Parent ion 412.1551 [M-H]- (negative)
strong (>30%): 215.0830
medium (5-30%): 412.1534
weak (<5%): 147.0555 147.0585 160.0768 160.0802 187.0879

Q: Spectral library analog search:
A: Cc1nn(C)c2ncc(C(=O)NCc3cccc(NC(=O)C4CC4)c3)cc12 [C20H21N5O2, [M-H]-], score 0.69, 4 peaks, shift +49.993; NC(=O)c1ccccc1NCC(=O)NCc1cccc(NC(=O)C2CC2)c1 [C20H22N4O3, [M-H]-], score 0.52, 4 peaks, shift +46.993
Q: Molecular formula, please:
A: C21H24ClN5O2
Q: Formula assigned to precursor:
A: C21H23ClN5O2-
Q: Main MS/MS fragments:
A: 215.0830 C12H11N2O2-, 187.0879 C11H11N2O-, 160.0768 C10H10NO-
Q: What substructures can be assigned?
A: amide, benzene ring, piperidine, pyrimidine, aryl chloride
Q: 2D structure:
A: O=C(NCc1cccc(NC(=O)C2CC2)c1)c1nc(N2CCCCC2)ncc1Cl
Q: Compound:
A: 5-chloro-N-[(3-cyclopropaneamidophenyl)methyl]-2-(piperidin-1-yl)pyrimidine-4-carboxamide
Q: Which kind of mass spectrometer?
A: Bruker timsTOF Pro 2
Q: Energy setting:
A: 40 eV
Q: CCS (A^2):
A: 200.9
